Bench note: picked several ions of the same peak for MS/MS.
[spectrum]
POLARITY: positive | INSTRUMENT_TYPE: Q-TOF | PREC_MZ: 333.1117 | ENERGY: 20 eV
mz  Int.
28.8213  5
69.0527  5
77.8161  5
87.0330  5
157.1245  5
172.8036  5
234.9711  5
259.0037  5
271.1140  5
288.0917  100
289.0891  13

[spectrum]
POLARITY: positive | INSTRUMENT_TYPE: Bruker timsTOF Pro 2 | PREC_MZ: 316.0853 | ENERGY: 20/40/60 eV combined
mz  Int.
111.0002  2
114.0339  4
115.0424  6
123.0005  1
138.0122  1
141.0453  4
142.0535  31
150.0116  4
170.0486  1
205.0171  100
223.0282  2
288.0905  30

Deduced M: 332.1044 from 333.1117 as [M+H]+, 332.1046 from 316.0853 as [M+H-NH3]+.
Which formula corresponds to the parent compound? C16H17ClN4O2. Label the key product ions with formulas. from the [M+H]+ precursor, 289.0891 C14H14ClN4O+, 288.0917 C15H15ClN3O+. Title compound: N-(1-carbamoylcyclopentyl)-1-(2-chlorophenyl)-1H-pyrazole-3-carboxamide. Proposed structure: C1CCC(NC(=O)c2ccn(-c3ccccc3Cl)n2)(C(N)=O)C1.
